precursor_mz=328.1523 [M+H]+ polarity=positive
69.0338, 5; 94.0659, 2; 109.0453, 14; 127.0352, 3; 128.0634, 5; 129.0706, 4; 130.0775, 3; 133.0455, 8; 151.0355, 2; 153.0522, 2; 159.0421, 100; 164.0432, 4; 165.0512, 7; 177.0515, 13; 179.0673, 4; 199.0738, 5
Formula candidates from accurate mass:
C17H20F3NO2 (+1.3 ppm), C14H30ClNOS2 (-2.2 ppm), C7H18F5N7O2 (+2.5 ppm), C13H22N5O3P (-3.1 ppm), C12H23F2N3O3S (+6.7 ppm); 43 CHNOPSFCl formulas within 10 ppm
Molecular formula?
C17H20F3NO2
Major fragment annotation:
199.0738 C11H10F3+, 177.0515 C11H7F2+, 165.0512 C10H7F2+, 159.0421 C8H6F3+, 109.0453 C7H6F+
2D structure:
O=C(NCC1(c2cccc(C(F)(F)F)c2)CCOCC1)C1CC1
Instrument:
Bruker timsTOF Pro 2
Energy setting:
60 eV
CCS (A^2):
171.4
